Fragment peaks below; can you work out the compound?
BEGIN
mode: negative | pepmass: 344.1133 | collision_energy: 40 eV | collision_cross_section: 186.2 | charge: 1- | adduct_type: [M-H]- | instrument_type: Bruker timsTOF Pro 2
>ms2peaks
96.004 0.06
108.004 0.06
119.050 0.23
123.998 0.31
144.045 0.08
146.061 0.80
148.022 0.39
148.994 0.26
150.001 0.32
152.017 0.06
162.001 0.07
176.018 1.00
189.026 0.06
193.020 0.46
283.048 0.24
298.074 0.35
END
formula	C19H20FNO2S
smiles	CCS(=O)c1ccccc1C(=O)NC1CC(c2ccc(F)cc2)C1
name	2-(ethanesulfinyl)-N-[(1r,3r)-3-(4-fluorophenyl)cyclobutyl]benzamide
